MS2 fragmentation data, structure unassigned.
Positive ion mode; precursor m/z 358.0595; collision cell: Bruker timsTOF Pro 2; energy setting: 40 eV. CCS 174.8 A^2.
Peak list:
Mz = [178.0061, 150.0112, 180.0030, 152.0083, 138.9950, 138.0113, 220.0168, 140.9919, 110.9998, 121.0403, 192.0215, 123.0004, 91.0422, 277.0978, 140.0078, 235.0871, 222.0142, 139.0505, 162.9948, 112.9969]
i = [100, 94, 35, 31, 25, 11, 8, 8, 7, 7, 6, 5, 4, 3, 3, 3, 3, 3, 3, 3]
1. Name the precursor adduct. [M+H]+
2. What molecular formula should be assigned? C17H12ClN3O4
3. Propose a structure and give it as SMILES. Cc1onc(-c2ccccc2Cl)c1C(=O)Nc1ccccc1[N+](=O)[O-]
